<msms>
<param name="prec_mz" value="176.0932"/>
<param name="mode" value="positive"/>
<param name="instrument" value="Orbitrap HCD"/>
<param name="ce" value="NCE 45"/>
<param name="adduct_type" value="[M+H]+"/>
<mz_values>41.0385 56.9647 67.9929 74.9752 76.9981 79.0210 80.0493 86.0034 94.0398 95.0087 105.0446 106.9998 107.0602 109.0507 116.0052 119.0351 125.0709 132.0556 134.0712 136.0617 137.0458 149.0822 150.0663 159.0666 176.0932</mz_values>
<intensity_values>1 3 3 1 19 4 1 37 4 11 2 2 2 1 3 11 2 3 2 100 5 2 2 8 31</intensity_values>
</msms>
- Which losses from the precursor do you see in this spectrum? H3N (ammonia) to 159.0666
- Molecular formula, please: C8H9N5
- Predicted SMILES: CC=Cn1cnc2c(N)ncnc21
- Proposed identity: (Z)-9-Propenyladenine
